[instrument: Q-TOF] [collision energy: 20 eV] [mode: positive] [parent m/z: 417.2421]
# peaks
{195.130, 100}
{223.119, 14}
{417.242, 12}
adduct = [M+H]+
candidate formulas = C13H36N8O3S2 (-0.9 ppm), C21H29FN6O2 (+2.9 ppm), C23H35F3OS (-3.0 ppm), C23H30F2N4O (-9.5 ppm); 82 CHNOPSFCl formulas within 10 ppm
formula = C21H29FN6O2
fragments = 223.119 C10H15N4O2+; 195.130 C11H16FN2+
smiles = O=C(NCCCn1nc2n(c1=O)CCCC2)N1CCN(Cc2ccccc2F)CC1
